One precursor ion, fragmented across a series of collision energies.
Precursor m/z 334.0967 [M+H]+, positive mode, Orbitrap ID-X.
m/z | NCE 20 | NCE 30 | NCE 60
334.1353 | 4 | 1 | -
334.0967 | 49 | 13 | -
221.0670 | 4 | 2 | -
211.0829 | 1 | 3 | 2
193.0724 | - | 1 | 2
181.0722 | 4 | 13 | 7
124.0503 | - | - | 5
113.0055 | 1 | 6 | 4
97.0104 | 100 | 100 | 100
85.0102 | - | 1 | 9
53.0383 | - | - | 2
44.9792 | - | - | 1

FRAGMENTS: 181.0722 C7H9N4O2+; 97.0104 C5H5S+
FORMULA: C14H15N5O3S
SMILES: Cn1c(=O)c2c(ncn2CC(=O)NCc2ccsc2)n(C)c1=O
